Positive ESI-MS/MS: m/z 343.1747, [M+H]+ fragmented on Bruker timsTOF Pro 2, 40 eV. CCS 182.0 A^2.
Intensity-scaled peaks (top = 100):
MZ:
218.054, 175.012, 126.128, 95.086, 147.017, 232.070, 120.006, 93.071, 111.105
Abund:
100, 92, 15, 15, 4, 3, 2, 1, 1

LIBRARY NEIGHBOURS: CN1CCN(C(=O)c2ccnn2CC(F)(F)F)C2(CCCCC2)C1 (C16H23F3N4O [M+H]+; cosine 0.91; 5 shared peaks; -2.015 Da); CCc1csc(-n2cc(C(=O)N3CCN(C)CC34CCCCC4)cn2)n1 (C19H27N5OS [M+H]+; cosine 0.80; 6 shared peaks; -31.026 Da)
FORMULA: C16H21F3N4O
FRAGMENTS: 218.054 C8H7F3N3O+, 175.012 C6H2F3N2O+, 126.128 C8H16N+
SMILES: CN1CCN(C(=O)c2cnc(C(F)(F)F)nc2)C2(CCCCC2)C1
NAME: 4-methyl-1-[2-(trifluoromethyl)pyrimidine-5-carbonyl]-1,4-diazaspiro[5.5]undecane
